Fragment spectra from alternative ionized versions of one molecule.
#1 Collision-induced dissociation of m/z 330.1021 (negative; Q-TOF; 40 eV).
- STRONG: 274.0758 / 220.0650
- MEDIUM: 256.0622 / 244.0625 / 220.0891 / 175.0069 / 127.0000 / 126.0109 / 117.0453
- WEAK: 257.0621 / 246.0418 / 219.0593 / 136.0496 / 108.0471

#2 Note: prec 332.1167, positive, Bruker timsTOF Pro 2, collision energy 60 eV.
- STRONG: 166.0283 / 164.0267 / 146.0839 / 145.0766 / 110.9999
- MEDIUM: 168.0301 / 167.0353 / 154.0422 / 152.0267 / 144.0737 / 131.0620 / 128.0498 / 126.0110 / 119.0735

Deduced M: 331.1094 from 330.1021 as [M-H]-, 331.1094 from 332.1167 as [M+H]+.
{"formula": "C17H18ClN3O2", "fragments": "from the [M-H]- precursor, 274.0758 C14H13ClN3O-, 256.0622 C14H11ClN3-, 244.0625 C13H11ClN3-, 220.0650 C11H11ClN3-, 108.0471 C6H6NO-", "smiles": "c1cc(Cl)ccc1-n1nc(C)c(C)c1NC(=O)CCOCC#C", "name": "N-[1-(4-chlorophenyl)-3,4-dimethyl-1H-pyrazol-5-yl]-3-(prop-2-yn-1-yloxy)propanamide"}
